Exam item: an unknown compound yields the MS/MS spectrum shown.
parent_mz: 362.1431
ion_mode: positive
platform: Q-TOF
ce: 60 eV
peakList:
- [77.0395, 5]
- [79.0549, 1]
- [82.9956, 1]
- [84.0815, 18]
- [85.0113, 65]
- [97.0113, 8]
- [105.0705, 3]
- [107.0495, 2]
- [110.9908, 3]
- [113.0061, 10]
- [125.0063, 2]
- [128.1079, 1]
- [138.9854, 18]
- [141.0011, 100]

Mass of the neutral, [M+H]+ basis: 362.1431 - 1.0073 = 361.1358 Da
Taking C19H23NO4S from the 78 candidates at 10 ppm (+2.9 ppm error, RDBE 9).
Product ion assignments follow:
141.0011 C6H5O2S+, loss of C13H19NO2
138.9854 C6H3O2S+, loss of C13H21NO2
113.0061 C5H5OS+, loss of C14H19NO3
85.0113 C4H5S+, loss of C15H19NO4
84.0815 C5H10N+, loss of C14H14O4S
The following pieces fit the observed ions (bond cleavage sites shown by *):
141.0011 *Cc1ccsc1C(=O)O
138.9854 *Cc1ccsc1C(=O)O
113.0061 *C(=O)c1sccc1*
85.0113 *c1ccsc1*
With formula C19H23NO4S, the structure that explains the spectrum is CC1(C)CN(Cc2ccsc2C(=O)O)CC(COc2ccccc2)O1.
